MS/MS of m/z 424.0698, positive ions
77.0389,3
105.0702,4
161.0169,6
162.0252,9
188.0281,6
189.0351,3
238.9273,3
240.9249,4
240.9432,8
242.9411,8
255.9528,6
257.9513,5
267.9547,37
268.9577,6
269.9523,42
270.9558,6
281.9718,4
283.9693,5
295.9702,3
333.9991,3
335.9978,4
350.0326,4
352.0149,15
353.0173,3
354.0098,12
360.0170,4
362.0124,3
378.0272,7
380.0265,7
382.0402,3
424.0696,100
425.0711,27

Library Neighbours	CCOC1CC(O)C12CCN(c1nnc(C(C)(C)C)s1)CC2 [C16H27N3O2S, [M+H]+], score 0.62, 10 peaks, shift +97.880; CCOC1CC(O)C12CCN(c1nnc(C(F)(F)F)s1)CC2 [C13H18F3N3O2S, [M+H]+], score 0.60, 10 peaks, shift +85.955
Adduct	[M+H]+
Neutral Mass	423.0616
Formula	C18H22BrN3O2S
Rdbe	9
Smiles	CCOC1CC(O)C12CCN(c1ccc(-c3ccc(Br)s3)nn1)CC2
Name	7-[6-(5-bromothiophen-2-yl)pyridazin-3-yl]-3-ethoxy-7-azaspiro[3.5]nonan-1-ol
Instrument	Bruker timsTOF Pro 2
Collision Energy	20/40/60 eV combined
Ccs	197.3
